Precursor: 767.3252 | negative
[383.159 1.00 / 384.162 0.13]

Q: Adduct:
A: [2M-H]-
Q: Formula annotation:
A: C19H23F3N2O3
Q: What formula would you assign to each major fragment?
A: 383.159 C19H22F3N2O3-
Q: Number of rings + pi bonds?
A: 8
Q: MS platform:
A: Bruker timsTOF Pro 2
Q: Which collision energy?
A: 40 eV
Q: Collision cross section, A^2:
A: 261.8
